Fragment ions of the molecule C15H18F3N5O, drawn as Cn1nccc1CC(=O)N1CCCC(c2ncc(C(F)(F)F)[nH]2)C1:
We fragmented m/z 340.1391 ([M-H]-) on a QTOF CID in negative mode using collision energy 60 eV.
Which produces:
87.9994 75
129.0270 46
131.0612 29
142.0347 146
148.0252 185
151.0672 52
158.0724 67
161.0331 185
174.0410 54
176.0633 23
178.0786 154
198.0849 200
216.0759 53
218.0914 999
